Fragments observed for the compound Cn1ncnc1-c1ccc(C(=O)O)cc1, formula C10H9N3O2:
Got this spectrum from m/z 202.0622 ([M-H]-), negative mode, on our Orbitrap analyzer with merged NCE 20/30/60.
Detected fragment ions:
158.0721 999 C9H8N3-
144.0565 360 C8H6N3-
202.0619 248 C10H8N3O2-
143.0481 68 C8H5N3-
102.0348 49
115.0295 23
131.0613 22
